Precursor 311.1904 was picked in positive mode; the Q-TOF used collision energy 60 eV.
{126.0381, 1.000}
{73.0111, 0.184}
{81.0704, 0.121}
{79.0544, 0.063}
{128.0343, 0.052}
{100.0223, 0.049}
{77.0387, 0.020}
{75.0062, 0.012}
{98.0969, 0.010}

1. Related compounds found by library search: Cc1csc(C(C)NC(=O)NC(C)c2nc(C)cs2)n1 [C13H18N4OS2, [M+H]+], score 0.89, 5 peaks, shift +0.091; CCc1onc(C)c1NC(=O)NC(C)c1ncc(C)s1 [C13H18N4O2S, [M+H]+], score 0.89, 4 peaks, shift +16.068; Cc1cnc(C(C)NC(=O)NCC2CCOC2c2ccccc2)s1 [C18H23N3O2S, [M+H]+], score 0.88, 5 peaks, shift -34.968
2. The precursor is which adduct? [M+H]+
3. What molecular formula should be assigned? C15H26N4OS
4. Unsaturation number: 5
5. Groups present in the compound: tertiary amine, urea, thiazole
6. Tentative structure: Cc1csc(C(C)NC(=O)NCC2(N(C)C)CCCC2)n1
